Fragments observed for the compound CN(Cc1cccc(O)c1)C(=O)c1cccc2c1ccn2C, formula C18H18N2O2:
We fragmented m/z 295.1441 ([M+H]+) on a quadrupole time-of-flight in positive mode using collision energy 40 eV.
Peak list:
[77.039,0.20] [C6H5+];
[79.055,0.07] [C6H7+];
[103.055,0.05] [C8H7+];
[107.050,1.00] [C7H7O+];
[128.050,0.02] [C9H6N+];
[130.066,0.54] [C9H8N+];
[132.081,0.04] [C9H10N+];
[144.081,0.03];
[156.069,0.02] [C10H8N2+];
[158.061,0.48] [C10H8NO+];
[171.092,0.02] [C11H11N2+];
[236.108,0.03];
[264.103,0.02] [C17H14NO2+]
